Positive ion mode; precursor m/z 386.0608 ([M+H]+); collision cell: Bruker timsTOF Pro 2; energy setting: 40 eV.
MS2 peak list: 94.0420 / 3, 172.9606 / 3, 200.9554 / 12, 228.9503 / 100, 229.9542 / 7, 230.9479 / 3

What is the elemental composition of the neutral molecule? C16H20BrNO5
Connectivity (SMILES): CCCOc1c(Br)cc(C(=O)N2CCCC2C(=O)O)cc1OC
